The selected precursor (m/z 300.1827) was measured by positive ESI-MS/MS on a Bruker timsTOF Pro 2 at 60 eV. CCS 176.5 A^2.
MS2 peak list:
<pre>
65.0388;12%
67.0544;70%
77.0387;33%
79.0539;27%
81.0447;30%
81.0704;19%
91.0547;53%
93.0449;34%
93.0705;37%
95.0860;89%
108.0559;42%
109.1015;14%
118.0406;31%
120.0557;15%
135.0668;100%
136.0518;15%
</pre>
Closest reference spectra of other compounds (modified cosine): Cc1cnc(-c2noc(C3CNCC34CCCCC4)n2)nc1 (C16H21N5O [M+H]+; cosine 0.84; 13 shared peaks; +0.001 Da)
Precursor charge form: [M+H]+
Which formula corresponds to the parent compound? C16H21N5O
Fragmentation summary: 135.0668 C6H7N4+, 95.0860 C7H11+, 67.0544 C5H7+
Identify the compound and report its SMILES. Cc1cncnc1-c1noc(C2CNCC23CCCCC3)n1
Give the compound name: 4-[3-(5-methylpyrimidin-4-yl)-1,2,4-oxadiazol-5-yl]-2-azaspiro[4.5]decane
